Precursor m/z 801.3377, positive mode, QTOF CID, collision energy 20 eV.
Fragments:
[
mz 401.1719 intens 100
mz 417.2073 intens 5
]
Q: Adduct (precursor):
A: [2M+H]+
Q: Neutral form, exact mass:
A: 400.1648
Q: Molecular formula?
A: C22H20N6O2
Q: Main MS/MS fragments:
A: 401.1719 C22H21N6O2+
